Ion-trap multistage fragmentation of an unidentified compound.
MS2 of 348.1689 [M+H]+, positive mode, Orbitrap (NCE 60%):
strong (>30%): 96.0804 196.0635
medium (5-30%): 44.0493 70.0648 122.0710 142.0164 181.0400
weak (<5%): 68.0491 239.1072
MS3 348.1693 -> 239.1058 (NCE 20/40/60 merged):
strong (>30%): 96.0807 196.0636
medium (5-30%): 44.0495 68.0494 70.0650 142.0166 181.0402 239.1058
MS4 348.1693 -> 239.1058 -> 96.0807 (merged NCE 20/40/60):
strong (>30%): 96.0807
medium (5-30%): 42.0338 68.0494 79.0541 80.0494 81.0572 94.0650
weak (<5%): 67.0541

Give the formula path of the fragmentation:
C16H23ClN7+ -(C5H7N3)-> C11H16ClN4+ -(C5H6ClN3)-> C6H10N+
1. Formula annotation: C16H22ClN7
2. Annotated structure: CN(c1ncc(Cl)cn1)C1CCN(Cc2nnc3n2CCC3)CC1
